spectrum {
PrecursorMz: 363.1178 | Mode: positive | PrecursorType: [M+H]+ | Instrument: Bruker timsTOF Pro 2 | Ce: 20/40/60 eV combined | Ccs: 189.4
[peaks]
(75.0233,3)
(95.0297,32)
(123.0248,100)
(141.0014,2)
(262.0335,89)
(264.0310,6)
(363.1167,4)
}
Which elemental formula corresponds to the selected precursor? C18H20FN2O3S+
Can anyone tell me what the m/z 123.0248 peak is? C7H4FO+
So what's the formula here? C18H19FN2O3S
Rings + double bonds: 10
functional_groups: amide, benzene ring, thiophene, aryl fluoride
Translate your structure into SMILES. O=C(Nc1cc(C)c(C(=O)NCC2CCOC2)s1)c1cccc(F)c1
